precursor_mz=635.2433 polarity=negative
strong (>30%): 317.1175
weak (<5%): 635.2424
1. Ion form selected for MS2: [2M-H]-
2. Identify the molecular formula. C13H22N2O5S
3. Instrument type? Bruker timsTOF Pro 2
4. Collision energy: 20 eV
5. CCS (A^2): 243.8
